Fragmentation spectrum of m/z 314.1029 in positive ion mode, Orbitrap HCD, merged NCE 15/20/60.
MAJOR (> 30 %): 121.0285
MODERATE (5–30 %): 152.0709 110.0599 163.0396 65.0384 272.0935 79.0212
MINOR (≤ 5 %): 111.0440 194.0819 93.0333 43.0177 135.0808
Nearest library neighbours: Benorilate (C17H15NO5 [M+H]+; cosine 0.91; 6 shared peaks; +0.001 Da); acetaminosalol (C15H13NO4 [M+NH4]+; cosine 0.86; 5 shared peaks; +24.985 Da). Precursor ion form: [M+H]+. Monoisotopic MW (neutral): 313.0950. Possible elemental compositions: C11H21Cl2N3O3 (-1.2 ppm), C13H11F4N5 (+1.8 ppm), C17H15NO5 (+1.9 ppm); 20 CHNOPSFCl formulas within 5 ppm. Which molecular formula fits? C17H15NO5. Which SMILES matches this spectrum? CC(=O)Nc1ccc(OC2(C)OC(=O)c3ccccc3O2)cc1. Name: Parcetasal.
